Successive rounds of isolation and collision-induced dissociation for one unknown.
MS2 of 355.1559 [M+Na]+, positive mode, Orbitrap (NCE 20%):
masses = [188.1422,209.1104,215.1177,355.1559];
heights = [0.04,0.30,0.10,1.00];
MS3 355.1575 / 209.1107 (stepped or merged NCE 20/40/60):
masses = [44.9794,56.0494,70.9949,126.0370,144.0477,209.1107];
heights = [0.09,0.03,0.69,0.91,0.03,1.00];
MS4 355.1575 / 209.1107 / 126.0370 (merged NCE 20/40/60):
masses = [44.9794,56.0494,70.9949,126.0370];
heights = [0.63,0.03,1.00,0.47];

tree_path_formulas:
C17H24N4NaOS+, minus C6H7N2NaO gives C11H17N2S+, minus C5H9N gives C6H8NS+
1. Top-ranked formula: C17H24N4OS
2. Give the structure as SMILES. CCc1nc(CN2CCCCC2c2nnc(C3CCC3)o2)cs1
